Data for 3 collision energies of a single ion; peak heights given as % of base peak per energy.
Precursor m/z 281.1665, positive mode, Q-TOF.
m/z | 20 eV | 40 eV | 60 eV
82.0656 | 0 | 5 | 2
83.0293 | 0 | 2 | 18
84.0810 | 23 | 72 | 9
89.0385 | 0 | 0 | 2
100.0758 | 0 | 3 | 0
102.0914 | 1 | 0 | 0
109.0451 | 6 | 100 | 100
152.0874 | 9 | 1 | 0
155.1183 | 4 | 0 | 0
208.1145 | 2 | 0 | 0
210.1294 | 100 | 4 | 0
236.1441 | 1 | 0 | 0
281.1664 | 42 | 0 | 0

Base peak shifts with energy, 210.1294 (C12H17FNO+) first, then 109.0451 (C7H6F+) at the top of the ramp.
Which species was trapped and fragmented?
[M+H]+
Q: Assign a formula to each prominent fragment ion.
210.1294 C12H17FNO+, 109.0451 C7H6F+, 84.0810 C5H10N+
Give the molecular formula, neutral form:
C15H21FN2O2
Annotated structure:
CC(N)C(=O)N1CCC(OCc2ccccc2F)CC1
